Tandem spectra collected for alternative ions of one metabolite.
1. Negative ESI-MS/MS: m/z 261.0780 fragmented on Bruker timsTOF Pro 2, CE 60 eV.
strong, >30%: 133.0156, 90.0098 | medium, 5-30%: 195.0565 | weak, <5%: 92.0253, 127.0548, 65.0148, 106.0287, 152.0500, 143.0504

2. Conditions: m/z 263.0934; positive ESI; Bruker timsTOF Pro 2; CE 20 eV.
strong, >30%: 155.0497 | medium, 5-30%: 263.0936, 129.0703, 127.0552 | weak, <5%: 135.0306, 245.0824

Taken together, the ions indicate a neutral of 262.0853 from 261.0780 as [M-H]-; 262.0861 from 263.0934 as [M+H]+.
{"formula": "C15H10N4O", "fragments": "from the [M+H]+ precursor, 155.0497 C11H7O+, 129.0703 C10H9+, 127.0552 C10H7+", "smiles": "c1ccc2cc(C(=O)n3ncc(C#N)c3N)ccc2c1", "name": "5-amino-1-(naphthalene-2-carbonyl)-1H-pyrazole-4-carbonitrile"}
